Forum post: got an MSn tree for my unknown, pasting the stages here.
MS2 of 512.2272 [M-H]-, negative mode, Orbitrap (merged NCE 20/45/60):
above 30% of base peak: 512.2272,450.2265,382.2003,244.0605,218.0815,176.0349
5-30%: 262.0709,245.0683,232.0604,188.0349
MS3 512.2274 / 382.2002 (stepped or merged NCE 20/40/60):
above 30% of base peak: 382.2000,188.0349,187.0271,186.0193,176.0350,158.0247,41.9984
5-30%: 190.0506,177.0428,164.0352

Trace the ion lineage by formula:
C28H34NO8-, minus C5H6O4 gives C23H28NO4-
{"formula": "C28H35NO8", "smiles": "CC(C)=CCCC1(C)Oc2cc3c(c4c2C2C(O4)C(C)(O)CCC21)CN(C(CCC(=O)O)C(=O)O)C3=O"}
